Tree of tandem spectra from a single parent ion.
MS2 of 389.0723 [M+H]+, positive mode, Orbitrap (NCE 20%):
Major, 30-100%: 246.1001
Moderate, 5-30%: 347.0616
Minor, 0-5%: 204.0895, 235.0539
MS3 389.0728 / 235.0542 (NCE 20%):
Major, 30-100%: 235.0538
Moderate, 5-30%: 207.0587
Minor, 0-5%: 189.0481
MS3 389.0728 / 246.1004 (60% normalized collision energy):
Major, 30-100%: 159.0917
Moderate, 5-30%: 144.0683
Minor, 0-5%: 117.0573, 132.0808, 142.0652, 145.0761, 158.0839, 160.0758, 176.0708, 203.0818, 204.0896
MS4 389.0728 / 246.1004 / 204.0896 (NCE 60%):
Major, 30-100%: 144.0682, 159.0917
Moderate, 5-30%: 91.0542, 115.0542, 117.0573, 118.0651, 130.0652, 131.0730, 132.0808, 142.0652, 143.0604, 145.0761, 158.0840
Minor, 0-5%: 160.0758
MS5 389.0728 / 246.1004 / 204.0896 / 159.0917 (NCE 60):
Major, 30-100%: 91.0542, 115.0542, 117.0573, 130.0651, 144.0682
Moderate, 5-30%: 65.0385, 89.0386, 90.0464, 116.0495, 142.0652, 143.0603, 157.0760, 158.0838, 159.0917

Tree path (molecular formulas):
C19H18ClN2O3S+, minus C6H4ClS gives C13H14N2O3+, minus C2H2O gives C11H12N2O2+, minus CHO2 gives C10H11N2+
- What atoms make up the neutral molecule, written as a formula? C19H17ClN2O3S
- Putative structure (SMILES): CC(=O)Nc1cccc2c1c(Sc1ccc(Cl)cc1)c(C)n2CC(=O)O
